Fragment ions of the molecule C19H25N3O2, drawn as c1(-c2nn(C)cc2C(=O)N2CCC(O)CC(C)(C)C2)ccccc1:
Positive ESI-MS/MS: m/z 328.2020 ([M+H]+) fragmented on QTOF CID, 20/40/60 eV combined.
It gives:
328.2031:188[C19H26N3O2+] 310.1909:24[C19H24N3O+] 185.0716:999[C11H9N2O+] 144.0450:51 142.0530:52[C9H6N2+] 130.0655:21 126.1282:47[C8H16N+] 121.0655:46[C8H9O+] 116.0501:58 91.0547:52
Ion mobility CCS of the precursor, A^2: 180.4
